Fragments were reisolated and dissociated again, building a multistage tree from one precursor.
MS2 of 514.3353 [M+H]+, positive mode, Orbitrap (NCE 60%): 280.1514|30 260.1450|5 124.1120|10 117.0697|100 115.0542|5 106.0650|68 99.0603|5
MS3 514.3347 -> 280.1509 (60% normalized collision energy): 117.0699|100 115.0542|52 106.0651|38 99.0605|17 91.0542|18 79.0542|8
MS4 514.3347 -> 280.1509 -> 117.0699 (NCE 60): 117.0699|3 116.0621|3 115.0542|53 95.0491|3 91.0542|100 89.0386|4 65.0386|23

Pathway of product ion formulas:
C29H42F2N5O+ -(C13H22N4)-> C16H20F2NO+ -(C7H11F2NO)-> C9H9+
1. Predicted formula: C29H41F2N5O
2. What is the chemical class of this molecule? Alkaloids and derivatives > Tropane alkaloids
3. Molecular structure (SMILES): Cc1nnc(C(C)C)n1C1CC2CCC(C1)N2CCC(NC(=O)C1CCC(F)(F)CC1)c1ccccc1
4. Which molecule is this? Maraviroc
